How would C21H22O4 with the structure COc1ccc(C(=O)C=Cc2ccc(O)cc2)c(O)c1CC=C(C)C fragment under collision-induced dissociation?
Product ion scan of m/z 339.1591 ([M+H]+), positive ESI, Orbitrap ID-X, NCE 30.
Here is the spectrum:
BIG PEAKS, 30-100%: 163.0387 [C9H7O3+], 181.0493 | MID-SIZE PEAKS, 5-30%: 283.0968 [C17H15O4+] | SMALL PEAKS, 0-5%: 133.0281 [C8H5O2+], 219.1016 [C13H15O3+]
